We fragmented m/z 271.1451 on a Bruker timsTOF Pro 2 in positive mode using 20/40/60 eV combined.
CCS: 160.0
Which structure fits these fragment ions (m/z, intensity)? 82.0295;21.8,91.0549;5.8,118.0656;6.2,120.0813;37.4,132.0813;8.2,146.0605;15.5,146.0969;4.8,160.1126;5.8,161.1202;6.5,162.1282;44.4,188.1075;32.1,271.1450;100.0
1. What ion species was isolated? [M+H]+
2. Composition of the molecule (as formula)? C16H18N2O2
3. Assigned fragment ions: 188.1075 C12H14NO+, 162.1282 C11H16N+, 161.1202 C11H15N+, 146.0605 C9H8NO+, 132.0813 C9H10N+, 120.0813 C8H10N+, 118.0656 C8H8N+, 82.0295 C4H4NO+
4. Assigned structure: Cc1cccc2c1N(C(=O)Cc1ccon1)CCCC2
